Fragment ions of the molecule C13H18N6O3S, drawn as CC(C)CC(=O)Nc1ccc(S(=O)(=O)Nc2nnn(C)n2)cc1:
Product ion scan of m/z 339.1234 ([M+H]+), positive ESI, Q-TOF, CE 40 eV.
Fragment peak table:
>30% | 140.0169 [C6H6NOS+]; 93.0579 [C6H7N+]; 108.0450; 92.0502 [C6H6N+]; 177.1150; 156.0119 [C6H6NO2S+]
5-30% | 176.1075 [C11H14NO+]; 161.0837; 85.0656 [C5H9O+]; 134.0604 [C8H8NO+]
<5% | 119.0610; 133.0891 [C9H11N+]; 100.0626 [C2H6N5+]; 135.0676; 148.1128 [C10H14N+]; 80.0501 [C5H6N+]; 106.0657 [C7H8N+]; 133.0525; 65.0393 [C5H5+]
